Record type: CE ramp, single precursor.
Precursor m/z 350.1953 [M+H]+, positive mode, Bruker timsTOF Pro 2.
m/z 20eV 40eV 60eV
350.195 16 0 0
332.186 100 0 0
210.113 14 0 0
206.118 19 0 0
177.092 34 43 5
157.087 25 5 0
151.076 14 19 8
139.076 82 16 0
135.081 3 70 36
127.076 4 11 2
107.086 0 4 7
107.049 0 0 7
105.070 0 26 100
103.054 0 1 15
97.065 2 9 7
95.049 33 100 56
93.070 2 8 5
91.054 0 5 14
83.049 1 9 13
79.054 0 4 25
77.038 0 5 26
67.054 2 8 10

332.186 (C19H26NO4+) dominates at low energy and 105.070 (C8H9+) at high energy.
Q: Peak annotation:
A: 332.186 C19H26NO4+, 210.113 C11H16NO3+, 206.118 C12H16NO2+, 177.092 C11H13O2+, 157.087 C8H13O3+, 151.076 C9H11O2+, 139.076 C8H11O2+, 135.081 C9H11O+
Q: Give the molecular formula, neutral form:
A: C19H27NO5
Q: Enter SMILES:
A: Cc1ccc(C)c(OCCC(=O)NCC(C(=O)O)C2CCOCC2)c1
